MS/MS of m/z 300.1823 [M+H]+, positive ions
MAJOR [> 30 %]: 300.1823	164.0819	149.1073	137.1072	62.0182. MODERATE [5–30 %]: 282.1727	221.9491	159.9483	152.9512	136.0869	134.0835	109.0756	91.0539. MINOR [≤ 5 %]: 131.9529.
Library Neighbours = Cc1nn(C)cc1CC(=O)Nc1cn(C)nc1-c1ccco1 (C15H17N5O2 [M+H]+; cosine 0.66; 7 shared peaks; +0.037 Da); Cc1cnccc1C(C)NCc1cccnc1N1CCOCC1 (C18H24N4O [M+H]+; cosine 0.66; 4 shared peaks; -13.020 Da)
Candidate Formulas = C16H21N5O (+1.4 ppm), C12H26FNO6 (+2.0 ppm), C16H29NS2 (+2.9 ppm), C14H26N3O2P (-4.1 ppm), C15H26ClN3O (-4.7 ppm); 8 CHNOPSFCl formulas within 5 ppm
Formula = C16H21N5O
Precursor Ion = C16H22N5O+
Groups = amide, aniline nitrogen, benzene ring
Smiles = O=C(Nc1ccccc1N(C)C)C1CCc2nc(C)nn2C1
Instrument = Orbitrap ID-X
Collision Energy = 30% (normalized)
